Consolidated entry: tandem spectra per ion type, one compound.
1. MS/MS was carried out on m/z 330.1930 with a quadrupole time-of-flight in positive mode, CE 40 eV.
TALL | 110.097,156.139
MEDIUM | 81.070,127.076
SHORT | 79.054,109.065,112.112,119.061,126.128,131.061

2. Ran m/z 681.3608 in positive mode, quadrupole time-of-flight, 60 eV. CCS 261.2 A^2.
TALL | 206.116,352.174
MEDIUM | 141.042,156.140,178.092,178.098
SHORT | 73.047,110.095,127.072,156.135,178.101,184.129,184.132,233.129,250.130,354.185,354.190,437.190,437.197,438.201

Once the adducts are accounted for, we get 329.1857 from 330.1930 as [M+H]+, 329.1858 from 681.3608 as [2M+Na]+.
{"formula": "C17H23N5O2", "fragments": "from the [2M+Na]+ precursor, 352.174 C17H23N5NaO2+; 206.116 C10H17NNaO2+; 156.140 C9H18NO+; 110.095 C5H13NNa+", "smiles": "CCOC(=O)C1(NCc2nnnn2-c2ccccc2)CCCCC1", "name": "ethyl 1-{[(1-phenyl-1H-1,2,3,4-tetrazol-5-yl)methyl]amino}cyclohexane-1-carboxylate"}
